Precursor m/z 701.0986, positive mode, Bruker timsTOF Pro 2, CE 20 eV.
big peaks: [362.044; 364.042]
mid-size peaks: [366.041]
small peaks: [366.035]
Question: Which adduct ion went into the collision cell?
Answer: [2M+Na]+
Question: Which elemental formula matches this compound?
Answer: C15H15Cl2N3O2
